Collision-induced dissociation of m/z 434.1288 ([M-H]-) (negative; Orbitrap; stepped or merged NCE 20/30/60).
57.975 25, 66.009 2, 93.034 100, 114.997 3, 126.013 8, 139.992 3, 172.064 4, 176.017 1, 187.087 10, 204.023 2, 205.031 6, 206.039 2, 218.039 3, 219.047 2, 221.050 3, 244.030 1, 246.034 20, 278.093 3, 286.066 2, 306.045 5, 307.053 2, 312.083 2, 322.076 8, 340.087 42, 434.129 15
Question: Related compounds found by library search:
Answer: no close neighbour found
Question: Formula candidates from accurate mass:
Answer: C22H21N5O3S (-1.0 ppm), C13H27ClFN5O6S (+1.4 ppm), C17H21F4N5O2S (+2.0 ppm), C16H23ClF5N3O3 (+2.9 ppm), C21H26Cl2F3NO (+4.0 ppm); 103 CHNOPSFCl formulas within 5 ppm
Question: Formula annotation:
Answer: C22H21N5O3S
Question: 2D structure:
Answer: Cc1c(C(=O)CSc2n[nH]c(COc3ccccc3)n2)c(=O)n(-c2ccccc2)n1C
